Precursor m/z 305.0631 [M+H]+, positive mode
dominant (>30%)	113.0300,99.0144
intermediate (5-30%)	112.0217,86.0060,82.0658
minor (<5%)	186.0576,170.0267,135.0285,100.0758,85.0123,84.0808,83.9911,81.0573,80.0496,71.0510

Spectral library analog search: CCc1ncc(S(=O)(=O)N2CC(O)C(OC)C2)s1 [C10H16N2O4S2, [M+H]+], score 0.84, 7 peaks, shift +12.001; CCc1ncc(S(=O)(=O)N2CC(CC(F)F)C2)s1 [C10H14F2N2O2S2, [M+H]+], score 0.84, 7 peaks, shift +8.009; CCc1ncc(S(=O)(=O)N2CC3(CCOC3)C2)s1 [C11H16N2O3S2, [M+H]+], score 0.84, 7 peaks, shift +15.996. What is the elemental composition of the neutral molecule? C11H16N2O4S2. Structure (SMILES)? O=S(=O)(c1cnc(CC)s1)N1CC(C)C(C(=O)O)C1. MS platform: Bruker timsTOF Pro 2. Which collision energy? 60 eV. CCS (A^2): 163.2.
